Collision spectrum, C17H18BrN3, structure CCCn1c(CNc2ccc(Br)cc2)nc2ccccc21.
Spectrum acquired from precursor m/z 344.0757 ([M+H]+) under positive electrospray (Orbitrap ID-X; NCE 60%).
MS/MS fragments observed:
m/z, Relative intensity, Annotation
131.0600, 25, C8H7N2+
132.0678, 35, C8H8N2+
133.0632, 15, 
133.0756, 18, C8H9N2+
145.0757, 54, C9H9N2+
158.0835, 17, C10H10N2+
168.9647, 100, C7H6Br+
173.1071, 80, C11H13N2+
